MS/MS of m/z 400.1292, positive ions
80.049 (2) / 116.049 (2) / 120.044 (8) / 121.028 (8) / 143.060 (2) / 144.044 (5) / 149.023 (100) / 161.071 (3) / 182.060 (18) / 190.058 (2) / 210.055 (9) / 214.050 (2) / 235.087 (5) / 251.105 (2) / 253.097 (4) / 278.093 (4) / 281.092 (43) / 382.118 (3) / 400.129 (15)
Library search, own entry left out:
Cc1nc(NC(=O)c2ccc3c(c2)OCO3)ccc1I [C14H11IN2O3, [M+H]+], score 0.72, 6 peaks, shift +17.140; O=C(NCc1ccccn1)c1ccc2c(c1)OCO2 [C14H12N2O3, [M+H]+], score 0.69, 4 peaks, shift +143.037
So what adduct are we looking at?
[M+H]+
From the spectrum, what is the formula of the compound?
C23H17N3O4
Label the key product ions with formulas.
210.055 C13H8NO2+; 182.060 C12H8NO+; 149.023 C8H5O3+; 121.028 C7H5O2+; 120.044 C7H6NO+
Output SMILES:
Cc1nc2ccccc2c(=O)n1-c1cccc(NC(=O)c2ccc3c(c2)OCO3)c1
Instrument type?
Orbitrap ID-X
Energy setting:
60% (normalized)
